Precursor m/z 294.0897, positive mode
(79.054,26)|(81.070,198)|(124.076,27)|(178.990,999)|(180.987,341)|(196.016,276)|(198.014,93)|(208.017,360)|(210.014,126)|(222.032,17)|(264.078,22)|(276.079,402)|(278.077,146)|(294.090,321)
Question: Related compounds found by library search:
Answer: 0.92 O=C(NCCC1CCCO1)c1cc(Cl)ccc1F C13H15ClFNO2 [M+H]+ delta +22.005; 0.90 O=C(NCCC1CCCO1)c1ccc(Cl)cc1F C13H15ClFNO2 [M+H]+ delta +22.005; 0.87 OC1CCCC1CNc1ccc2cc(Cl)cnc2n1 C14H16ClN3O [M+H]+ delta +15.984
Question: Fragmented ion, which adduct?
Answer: [M+H]+
Question: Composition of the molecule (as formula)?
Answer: C15H16ClNO3
Question: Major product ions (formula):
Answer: 276.079 C15H15ClNO2+, 208.017 C10H7ClNO2+, 178.990 C9H4ClO2+
Question: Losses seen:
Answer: H2O (water) to 276.079
Question: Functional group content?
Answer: amide; alcohol; benzene ring; furan; aryl chloride
Question: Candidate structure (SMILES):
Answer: C(O)C(CNC(=O)c1oc2ccccc2c1Cl)C1CC1
Question: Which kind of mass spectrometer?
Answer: Bruker timsTOF Pro 2
Question: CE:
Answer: 20 eV
Question: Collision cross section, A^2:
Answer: 164.4
